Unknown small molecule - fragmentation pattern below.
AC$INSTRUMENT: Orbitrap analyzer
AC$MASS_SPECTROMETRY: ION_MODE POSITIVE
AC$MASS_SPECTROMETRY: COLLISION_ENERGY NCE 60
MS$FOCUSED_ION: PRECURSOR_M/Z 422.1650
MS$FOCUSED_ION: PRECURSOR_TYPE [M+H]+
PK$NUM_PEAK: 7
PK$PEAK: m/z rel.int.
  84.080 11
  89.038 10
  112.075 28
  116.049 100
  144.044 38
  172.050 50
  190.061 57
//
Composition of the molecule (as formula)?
C22H23N5O2S
Name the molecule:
N-[3-(METHYLSULFANYL)PHENYL]-1-[5-(PYRIDIN-4-YL)-1H-PYRAZOLE-3-CARBONYL]PIPERIDINE-4-CARBOXAMIDE
Propose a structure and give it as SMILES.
CSc1cccc(NC(=O)C2CCN(C(=O)c3cc(-c4ccncc4)n[nH]3)CC2)c1
